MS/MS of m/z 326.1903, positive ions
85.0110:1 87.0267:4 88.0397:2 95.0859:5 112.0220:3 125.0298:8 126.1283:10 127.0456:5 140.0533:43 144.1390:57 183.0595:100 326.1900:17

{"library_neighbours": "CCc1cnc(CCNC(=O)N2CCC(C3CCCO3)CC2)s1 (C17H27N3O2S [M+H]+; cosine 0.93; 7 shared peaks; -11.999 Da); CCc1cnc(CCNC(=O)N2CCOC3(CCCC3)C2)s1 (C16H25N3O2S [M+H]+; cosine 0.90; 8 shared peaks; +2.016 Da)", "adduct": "[M+H]+", "formula": "C16H27N3O2S", "fragments": "183.0595 C8H11N2OS+, 144.1390 C8H18NO+, 140.0533 C7H10NS+", "smiles": "CCc1cnc(CCNC(=O)N(C)CC2CCCCC2O)s1", "instrument": "Bruker timsTOF Pro 2", "collision_energy": "20/40/60 eV combined", "ccs": "179.4"}
